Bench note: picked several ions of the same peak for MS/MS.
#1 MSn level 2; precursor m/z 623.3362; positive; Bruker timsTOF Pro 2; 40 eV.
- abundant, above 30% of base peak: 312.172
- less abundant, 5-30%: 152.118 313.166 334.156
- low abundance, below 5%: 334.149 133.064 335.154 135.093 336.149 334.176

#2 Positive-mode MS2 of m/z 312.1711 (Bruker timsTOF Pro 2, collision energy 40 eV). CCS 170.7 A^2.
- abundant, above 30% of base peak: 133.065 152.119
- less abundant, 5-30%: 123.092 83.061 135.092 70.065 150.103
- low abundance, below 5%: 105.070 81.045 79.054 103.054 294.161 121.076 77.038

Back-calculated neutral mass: 311.1645 from 623.3362 as [2M+H]+; 311.1638 from 312.1711 as [M+H]+.
FORMULA: C18H21N3O2
FRAGMENTS: from the [2M+H]+ precursor, 312.172 C18H22N3O2+; 152.118 C8H14N3+
SMILES: O=C(Cc1ccc2c(c1)CCO2)N1CCCC(c2ccn[nH]2)C1
NAME: 2-(2,3-dihydro-1-benzofuran-5-yl)-1-[3-(1H-pyrazol-5-yl)piperidin-1-yl]ethan-1-one
